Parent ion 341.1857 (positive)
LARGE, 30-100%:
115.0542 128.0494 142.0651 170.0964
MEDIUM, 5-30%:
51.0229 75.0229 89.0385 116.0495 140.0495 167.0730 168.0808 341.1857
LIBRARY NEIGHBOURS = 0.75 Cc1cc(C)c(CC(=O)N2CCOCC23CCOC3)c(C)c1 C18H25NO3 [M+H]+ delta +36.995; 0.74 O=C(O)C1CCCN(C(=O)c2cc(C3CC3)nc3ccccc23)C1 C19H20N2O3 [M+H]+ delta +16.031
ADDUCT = [M+H]+
CANDIDATE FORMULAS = C18H26F2N2S (-0.2 ppm), C20H24N2O3 (-0.8 ppm), C12H28N4O5S (+1.1 ppm), C15H25ClN6O (+1.7 ppm); 19 CHNOPSFCl formulas within 5 ppm
FORMULA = C20H24N2O3
PRECURSOR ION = C20H25N2O3+
INSTRUMENT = Orbitrap ID-X, MSn scans merged into one pseudo-MS2
COLLISION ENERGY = merged NCE 20/40/60
